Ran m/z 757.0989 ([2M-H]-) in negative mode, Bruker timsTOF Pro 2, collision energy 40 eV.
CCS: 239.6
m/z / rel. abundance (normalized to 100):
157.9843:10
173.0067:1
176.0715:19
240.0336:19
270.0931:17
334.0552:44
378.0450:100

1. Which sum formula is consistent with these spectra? C17H14FNO6S
2. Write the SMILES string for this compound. COC(=O)c1ccc2c(c1)CCN2S(=O)(=O)c1cc(C(=O)O)ccc1F
3. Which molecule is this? 4-fluoro-3-{[5-(methoxycarbonyl)-2,3-dihydro-1H-indol-1-yl]sulfonyl}benzoic acid
